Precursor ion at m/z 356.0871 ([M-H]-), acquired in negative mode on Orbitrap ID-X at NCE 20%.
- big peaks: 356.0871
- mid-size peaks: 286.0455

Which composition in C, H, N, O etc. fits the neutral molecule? C18H16FN3O2S
Formula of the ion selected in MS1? C18H15FN3O2S-
Identify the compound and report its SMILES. CCCC(=O)Nc1nc2ccc(NC(=O)c3ccccc3F)cc2s1
